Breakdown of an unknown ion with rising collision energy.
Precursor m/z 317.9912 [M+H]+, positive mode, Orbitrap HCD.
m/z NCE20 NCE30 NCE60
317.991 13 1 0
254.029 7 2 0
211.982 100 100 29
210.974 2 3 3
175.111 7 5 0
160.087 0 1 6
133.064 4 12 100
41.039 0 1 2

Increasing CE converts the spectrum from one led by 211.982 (C7H7BrN3+) to one led by 133.064 (C7H7N3+).
Major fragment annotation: 211.982 C7H7BrN3+, 133.064 C7H7N3+. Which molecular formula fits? C10H12BrN3O2S. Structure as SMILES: CC(C)S(=O)(=O)n1c(N)nc2ccc(Br)cc21.
